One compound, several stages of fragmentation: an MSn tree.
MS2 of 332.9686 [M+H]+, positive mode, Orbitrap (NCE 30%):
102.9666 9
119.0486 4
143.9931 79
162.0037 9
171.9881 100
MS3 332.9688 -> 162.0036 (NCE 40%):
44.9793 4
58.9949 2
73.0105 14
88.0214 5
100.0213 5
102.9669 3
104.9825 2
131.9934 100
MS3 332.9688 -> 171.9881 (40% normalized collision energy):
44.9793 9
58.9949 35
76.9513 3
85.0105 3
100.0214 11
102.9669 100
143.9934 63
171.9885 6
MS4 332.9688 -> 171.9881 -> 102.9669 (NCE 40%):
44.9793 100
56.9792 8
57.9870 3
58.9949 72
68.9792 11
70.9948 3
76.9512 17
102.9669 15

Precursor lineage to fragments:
C12H11Cl2N2OS2+ -(C6H5Cl2N)-> C6H6NOS2+
Anyone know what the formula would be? C12H10Cl2N2OS2. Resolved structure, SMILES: Cc1csc(SCC(=O)Nc2c(Cl)cccc2Cl)n1. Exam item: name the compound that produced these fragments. N-(2,6-dichlorophenyl)-2-[(4-methyl-1,3-thiazol-2-yl)sulfanyl]acetamide.
